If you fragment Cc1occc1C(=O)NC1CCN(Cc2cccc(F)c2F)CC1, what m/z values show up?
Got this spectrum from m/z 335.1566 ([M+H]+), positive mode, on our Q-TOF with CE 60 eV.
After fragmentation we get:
strong (>30%): 127.0363 [C7H5F2+] 109.0293 [C6H5O2+]
medium (5-30%): 101.0204
weak (<5%): 107.0299
